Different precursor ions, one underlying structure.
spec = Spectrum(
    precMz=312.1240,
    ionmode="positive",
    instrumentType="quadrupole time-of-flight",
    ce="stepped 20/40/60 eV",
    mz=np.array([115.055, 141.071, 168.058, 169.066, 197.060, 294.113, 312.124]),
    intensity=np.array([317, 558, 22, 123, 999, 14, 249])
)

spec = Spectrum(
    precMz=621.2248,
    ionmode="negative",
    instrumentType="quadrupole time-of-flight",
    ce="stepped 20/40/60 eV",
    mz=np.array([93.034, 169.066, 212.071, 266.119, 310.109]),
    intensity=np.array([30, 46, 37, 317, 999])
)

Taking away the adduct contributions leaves 311.1167 from 312.1240 as [M+H]+; 311.1160 from 621.2248 as [2M-H]-.
Q: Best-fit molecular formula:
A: C18H17NO4
Q: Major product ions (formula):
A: from the [M+H]+ precursor, 197.060 C13H9O2+; 169.066 C12H9O+; 141.071 C11H9+
Q: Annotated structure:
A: c1ccccc1Oc1cccc(C(=O)N2CCC(C(=O)O)C2)c1
